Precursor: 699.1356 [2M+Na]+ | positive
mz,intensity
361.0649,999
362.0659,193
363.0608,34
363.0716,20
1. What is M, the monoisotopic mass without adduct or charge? 338.0737
2. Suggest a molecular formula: C15H15FN2O4S
3. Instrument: Bruker timsTOF Pro 2
4. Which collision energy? 20 eV
5. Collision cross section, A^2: 247.1
